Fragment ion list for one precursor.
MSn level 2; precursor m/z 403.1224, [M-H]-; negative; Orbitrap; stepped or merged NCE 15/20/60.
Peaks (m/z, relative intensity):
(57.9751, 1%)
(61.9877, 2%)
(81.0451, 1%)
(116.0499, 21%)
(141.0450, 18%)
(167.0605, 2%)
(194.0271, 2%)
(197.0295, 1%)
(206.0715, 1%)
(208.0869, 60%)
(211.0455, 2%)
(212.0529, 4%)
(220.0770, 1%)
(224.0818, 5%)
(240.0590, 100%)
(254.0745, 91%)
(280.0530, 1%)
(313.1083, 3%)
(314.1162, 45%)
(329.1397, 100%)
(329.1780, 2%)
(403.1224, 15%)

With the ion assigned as [M-H]-, the free molecule has mass 403.1224 + 1.0073 = 404.1297.
Mass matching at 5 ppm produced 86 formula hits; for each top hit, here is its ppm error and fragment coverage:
C15H17FN10OS +1.3 ppm, 99%
C12H18F2N10O2S -1.5 ppm, 99%
C22H20N4O2S -2.5 ppm, 99%
Candidate C22H20N4O2S preferred (-2.5 ppm, RDBE 15); candidates such as C15H17FN10OS achieve the same coverage only with more heteroatom kinds.
Reading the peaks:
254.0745 C14H12N3S-, loss of C8H7NO2
240.0590 C13H10N3S-, loss of C9H9NO2
208.0869 C13H10N3-, loss of C9H9NO2S
116.0499 C8H6N-, loss of C14H13N3O2S
Output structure COc1ccc(NC(=O)CSc2cc(C)nc3c(-c4ccccc4)cnn23)cc1, formula C22H20N4O2S.
